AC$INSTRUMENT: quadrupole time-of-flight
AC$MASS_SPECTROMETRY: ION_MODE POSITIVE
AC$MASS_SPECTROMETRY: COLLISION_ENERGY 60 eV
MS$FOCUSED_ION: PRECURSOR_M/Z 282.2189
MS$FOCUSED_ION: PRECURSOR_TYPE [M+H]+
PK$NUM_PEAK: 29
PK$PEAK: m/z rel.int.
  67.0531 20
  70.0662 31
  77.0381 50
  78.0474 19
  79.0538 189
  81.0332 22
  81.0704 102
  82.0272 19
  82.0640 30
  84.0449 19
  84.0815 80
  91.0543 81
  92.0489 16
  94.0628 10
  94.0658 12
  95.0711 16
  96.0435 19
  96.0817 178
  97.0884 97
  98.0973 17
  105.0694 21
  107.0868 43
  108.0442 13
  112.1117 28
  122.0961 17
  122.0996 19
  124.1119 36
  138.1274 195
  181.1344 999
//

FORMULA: C15H27N3O2
SMILES: CN1C2CCCC1CC(NC(=O)N1CCCC(O)C1)C2
